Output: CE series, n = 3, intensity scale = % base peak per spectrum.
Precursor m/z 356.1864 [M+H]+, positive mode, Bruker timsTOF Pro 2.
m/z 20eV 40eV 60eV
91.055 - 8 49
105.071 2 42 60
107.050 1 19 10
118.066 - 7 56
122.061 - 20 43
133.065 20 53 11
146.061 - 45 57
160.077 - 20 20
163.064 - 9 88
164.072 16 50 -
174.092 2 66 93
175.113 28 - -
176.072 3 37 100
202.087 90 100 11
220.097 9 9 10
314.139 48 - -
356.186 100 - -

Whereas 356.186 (C21H26NO4+) is the most intense fragment under gentle conditions, 176.072 (C10H10NO2+) prevails under harsh ones.
- Formula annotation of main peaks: 314.139 C18H20NO4+, 202.087 C12H12NO2+, 176.072 C10H10NO2+, 175.113 C12H15O+, 174.092 C11H12NO+, 164.072 C9H10NO2+, 163.064 C9H9NO2+, 160.077 C10H10NO+
- Assigned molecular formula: C21H25NO4
- Which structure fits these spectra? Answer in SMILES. CC(C)c1ccccc1OCC(O)COc1ccc2c(c1)NC(=O)CC2
